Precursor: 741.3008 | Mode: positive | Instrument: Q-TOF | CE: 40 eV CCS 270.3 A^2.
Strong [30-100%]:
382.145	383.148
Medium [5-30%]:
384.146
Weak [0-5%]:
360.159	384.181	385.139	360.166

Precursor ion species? [2M+Na]+. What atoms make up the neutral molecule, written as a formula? C20H25NO3S.
